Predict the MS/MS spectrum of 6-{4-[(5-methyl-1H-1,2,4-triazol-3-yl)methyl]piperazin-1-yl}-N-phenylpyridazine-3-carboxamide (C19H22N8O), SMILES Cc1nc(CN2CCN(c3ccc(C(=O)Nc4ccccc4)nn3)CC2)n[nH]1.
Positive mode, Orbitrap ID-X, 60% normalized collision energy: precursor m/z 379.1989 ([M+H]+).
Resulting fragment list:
Peak m/z: 44.0493 92.0490 114.0658 120.0440 122.0709 133.0757 134.0835 241.1084
Relative: 28 88 41 100 58 30 29 61
annotation: [C2H6N+] [C6H6N+] - [C7H6NO+] [C6H8N3+] [C8H9N2+] [C8H10N2+] [C13H13N4O+]
